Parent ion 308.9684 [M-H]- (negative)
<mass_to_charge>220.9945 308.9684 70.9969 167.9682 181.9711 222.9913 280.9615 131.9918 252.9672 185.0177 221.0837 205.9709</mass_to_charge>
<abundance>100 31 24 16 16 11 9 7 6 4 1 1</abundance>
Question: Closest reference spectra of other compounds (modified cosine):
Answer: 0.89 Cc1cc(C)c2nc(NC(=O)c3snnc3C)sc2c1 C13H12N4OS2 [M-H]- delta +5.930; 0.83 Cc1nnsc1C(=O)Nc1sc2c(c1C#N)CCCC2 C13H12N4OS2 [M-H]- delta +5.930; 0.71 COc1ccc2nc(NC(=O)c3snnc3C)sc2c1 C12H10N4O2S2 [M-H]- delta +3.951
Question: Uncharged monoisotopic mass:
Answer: 309.9750
Question: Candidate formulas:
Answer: C7H10Cl2F2N2O3S (-0.2 ppm), C11H7ClN4OS2 (+2.2 ppm), C11H7ClF3O3P (-5.4 ppm), C10H8F2O5S2 (-7.9 ppm), C8H8ClF4O4P (-9.1 ppm); 74 CHNOPSFCl formulas within 10 ppm
Question: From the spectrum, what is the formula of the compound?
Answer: C11H7ClN4OS2
Question: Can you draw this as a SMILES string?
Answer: Cc1nnsc1C(=O)Nc1nc2ccc(Cl)cc2s1
Question: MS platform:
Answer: Bruker timsTOF Pro 2
Question: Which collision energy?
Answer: stepped 20/40/60 eV
Question: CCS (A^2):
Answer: 164.1
